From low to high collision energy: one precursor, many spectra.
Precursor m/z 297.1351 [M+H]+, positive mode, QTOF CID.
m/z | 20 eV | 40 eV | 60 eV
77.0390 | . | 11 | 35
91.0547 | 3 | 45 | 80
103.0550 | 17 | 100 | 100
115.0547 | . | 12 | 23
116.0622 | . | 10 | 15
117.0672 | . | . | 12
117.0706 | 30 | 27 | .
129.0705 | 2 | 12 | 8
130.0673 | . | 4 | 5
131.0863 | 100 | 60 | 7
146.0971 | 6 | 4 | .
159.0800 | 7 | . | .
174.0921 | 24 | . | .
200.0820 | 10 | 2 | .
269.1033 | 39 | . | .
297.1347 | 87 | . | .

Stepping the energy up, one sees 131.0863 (C10H11+) lose its lead to 103.0550 (C8H7+).
fragments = 269.1033 C14H13N4O2+, 131.0863 C10H11+, 129.0705 C10H9+, 117.0706 C9H9+, 116.0622 C9H8+, 115.0547 C9H7+, 103.0550 C8H7+, 91.0547 C7H7+
formula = C16H16N4O2
smiles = Cc1nc(Cc2noc(C3(c4ccccc4)CCC3)n2)no1
